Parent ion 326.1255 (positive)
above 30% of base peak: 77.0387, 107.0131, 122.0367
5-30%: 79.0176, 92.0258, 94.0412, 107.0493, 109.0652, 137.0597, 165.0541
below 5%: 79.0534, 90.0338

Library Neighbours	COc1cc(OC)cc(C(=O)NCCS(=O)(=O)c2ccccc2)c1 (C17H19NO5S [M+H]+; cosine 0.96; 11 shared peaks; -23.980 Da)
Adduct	[M+H]+
Candidate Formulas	C9H21ClN7O2P (-0.2 ppm), C10H21Cl2N7O (-0.7 ppm), C16H15N5O3 (+2.3 ppm), C14H17F2N5S (+2.9 ppm), C10H20ClN5O5 (+9.0 ppm); 44 CHNOPSFCl formulas within 10 ppm
Formula	C16H15N5O3
Diagnostic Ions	77.0387 = phenyl
Rdbe	12
Groups	amide; methoxy; benzene ring
Smiles	c1(C(=O)Nc2cccc(-c3nnn[nH]3)c2)cc(OC)cc(OC)c1
Instrument	Bruker timsTOF Pro 2
Collision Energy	60 eV
Ccs	183.9
